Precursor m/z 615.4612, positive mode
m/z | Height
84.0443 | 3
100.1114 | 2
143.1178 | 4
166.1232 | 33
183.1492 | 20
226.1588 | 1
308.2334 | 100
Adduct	[2M+H]+
Neutral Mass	307.2260
Formula	C17H29N3O2
Groups	lactam; urea
Smiles	O=C(NC1CCCCC1)NC1CC(=O)N(C2CCCCC2)C1
Instrument	Bruker timsTOF Pro 2
Collision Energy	20/40/60 eV combined
Ccs	257.9
